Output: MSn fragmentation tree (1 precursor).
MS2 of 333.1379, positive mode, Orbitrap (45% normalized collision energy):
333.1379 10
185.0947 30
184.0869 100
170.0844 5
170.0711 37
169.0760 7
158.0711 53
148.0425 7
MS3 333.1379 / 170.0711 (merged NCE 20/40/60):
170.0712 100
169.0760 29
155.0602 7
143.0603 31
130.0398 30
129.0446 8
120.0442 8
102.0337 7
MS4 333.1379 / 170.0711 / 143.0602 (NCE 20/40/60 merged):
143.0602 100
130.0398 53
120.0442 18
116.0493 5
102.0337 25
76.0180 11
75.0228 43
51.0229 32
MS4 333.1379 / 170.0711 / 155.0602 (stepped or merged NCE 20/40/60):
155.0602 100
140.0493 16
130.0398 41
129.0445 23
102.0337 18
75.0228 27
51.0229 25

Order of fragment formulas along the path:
C16H21N4O2S+, minus C6H13NO2S gives C10H8N3+, minus CHN gives C9H7N2+
C16H21N4O2S+, minus C6H13NO2S gives C10H8N3+, minus HN gives C10H7N2+
1. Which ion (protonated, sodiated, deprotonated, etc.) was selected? [M+H]+
2. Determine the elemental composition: C16H20N4O2S
3. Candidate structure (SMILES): C1(S(=O)(=O)N(C)CC2CN(c3cnc4ccccc4n3)C2)CC1
